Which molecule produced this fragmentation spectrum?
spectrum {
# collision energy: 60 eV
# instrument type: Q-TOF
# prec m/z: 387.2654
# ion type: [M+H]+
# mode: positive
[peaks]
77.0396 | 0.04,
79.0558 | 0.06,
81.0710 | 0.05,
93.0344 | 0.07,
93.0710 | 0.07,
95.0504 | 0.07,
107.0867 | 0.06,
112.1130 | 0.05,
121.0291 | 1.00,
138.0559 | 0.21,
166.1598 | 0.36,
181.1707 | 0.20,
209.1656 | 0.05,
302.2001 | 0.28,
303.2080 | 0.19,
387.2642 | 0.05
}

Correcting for [M+H]+, the parent compound comes out at 387.2654 - 1.0073 = 386.2581 Da.
29 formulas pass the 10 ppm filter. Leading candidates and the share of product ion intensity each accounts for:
C16H34N8OS +1.3 ppm, 90%
C23H34N2O3 +3.1 ppm, 100%
C18H35ClN6O +5.3 ppm, 90%
C16H31FN8O2 +7.0 ppm, 100%
Fragment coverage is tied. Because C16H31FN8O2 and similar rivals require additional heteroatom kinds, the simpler C23H34N2O3 is chosen (+3.1 ppm; RDBE 8).
So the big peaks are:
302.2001 C18H26N2O2+, loss of C5H9O
181.1707 C11H21N2+, loss of C12H14O3
166.1598 C11H20N+, loss of C12H15NO3
138.0559 C7H8NO2+, loss of C16H27NO
121.0291 C7H5O2+, loss of C16H30N2O
Assign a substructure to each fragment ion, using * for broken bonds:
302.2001 *Oc1ccc(C(=O)NC2CCC3(CC2)CCN(C)CC3)cc1
181.1707 *NC1CCC2(CC1)CCN(C)CC2
166.1598 *C1CCC2(CC1)CCN(C)CC2
138.0559 *NC(=O)c1ccc(O*)cc1
The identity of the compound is CN1CCC2(CCC(NC(=O)c3ccc(OC4CCOCC4)cc3)CC2)CC1, formula C23H34N2O3.
